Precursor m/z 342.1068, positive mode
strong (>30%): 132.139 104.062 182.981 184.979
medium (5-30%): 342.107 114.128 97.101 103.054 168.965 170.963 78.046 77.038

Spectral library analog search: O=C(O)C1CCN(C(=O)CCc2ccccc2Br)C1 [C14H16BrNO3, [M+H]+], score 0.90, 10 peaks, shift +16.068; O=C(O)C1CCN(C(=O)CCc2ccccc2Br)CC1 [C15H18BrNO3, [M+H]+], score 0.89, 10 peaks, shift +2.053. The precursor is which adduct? [M+H]+. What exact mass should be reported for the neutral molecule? 341.0990. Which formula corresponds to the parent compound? C16H24BrNO2. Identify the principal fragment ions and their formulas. 182.981 C8H8Br+, 132.139 C7H18NO+, 104.062 C8H8+. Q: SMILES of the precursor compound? CC(C)(C)CC(CO)NC(=O)CCc1ccccc1Br. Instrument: Bruker timsTOF Pro 2. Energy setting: 20/40/60 eV combined. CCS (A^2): 167.8.
